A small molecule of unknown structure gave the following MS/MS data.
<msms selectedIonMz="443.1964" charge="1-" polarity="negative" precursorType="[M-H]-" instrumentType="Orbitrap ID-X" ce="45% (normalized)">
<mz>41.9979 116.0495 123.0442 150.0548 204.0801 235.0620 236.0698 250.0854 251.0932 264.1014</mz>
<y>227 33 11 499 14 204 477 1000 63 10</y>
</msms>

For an [M-H]- ion, the uncharged species has mass 443.1964 + 1.0073 = 444.2037 Da.
Candidate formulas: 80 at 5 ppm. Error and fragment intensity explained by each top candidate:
C21H29N6O3P -0.4 ppm, 100%
C20H25FN8O3 +0.7 ppm, 100%
C22H29ClN6O2 -0.8 ppm, 100%
C12H29FN10O5S +2.2 ppm, 88%
C27H28N2O4 -2.8 ppm, 100%
Candidate C27H28N2O4 preferred (-2.8 ppm, RDBE 15); candidates such as C21H29N6O3P achieve the same coverage only with more heteroatom kinds.
Assigned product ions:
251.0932 C16H13NO2-, loss of C11H14NO2
250.0854 C16H12NO2-, loss of C11H15NO2
150.0548 C8H8NO2-, loss of C19H19NO2
116.0495 C8H6N-, loss of C19H21NO4
41.9979 CNO-, loss of C26H27NO3; cyanate
Likely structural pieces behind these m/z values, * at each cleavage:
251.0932 *Oc1ccc(C(*)c2c[nH]c3ccccc23)cc1OC
250.0854 *Oc1ccc(C(*)c2c[nH]c3ccccc23)cc1OC
150.0548 *NC(=O)c1cccc(OC)c1
116.0495 *c1c[nH]c2ccccc12
Hence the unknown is CCOc1ccc(C(CNC(=O)c2cccc(OC)c2)c2c[nH]c3ccccc23)cc1OC, corresponding to C27H28N2O4.
